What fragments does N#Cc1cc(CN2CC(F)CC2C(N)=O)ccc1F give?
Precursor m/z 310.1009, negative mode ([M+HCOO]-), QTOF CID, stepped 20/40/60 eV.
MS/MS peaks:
96.045	11	C5H6NO-
100.018	27	C7H2N-
120.025	84	C7H3FN-
134.040	4	C8H5FN-
141.047	4
159.036	11	C9H4FN2-
161.052	24	C9H6FN2-
185.052	72	C11H6FN2-
201.083	87	C12H10FN2-
244.089	100	C13H11FN3O-
264.095	87	C13H12F2N3O-
